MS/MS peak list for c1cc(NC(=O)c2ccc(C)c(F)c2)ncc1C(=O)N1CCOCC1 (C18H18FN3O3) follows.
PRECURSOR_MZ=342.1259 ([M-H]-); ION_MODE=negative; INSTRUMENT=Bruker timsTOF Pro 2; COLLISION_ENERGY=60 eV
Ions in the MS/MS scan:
> 89.040 100 C7H5-
> 91.031 19 C5H3N2-
> 93.023 24
> 109.046 27 C7H6F-
> 118.017 12 C6H2N2O-
> 119.024 59 C6H3N2O-
> 147.032 2 C8H5NO2-
> 163.012 2
> 177.046 11
> 202.066 2
> 204.078 6 C10H10N3O2-
> 207.077 23
> 227.063 4 C13H8FN2O-
> 228.070 15
> 232.073 2 C11H10N3O3-
Ion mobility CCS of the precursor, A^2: 190.3
